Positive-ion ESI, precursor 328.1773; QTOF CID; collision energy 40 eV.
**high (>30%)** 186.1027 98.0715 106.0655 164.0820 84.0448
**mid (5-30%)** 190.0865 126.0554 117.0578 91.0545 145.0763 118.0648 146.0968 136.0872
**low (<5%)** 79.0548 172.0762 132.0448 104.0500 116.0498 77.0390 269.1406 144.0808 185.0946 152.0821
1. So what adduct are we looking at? [M+H]+
2. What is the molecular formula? C17H21N5O2
3. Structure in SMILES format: CC(=O)N1CC(C(=O)NC(c2ccccc2)c2nnc(C)n2C)C1
